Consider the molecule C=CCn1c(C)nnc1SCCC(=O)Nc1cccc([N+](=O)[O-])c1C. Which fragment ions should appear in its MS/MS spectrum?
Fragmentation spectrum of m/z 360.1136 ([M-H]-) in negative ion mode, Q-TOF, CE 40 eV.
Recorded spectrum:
113.006=100
154.045=80 = C6H8N3S-
122.073=13 = C6H8N3-
84.999=4 = C3H3NS-
CCS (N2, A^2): 180.7
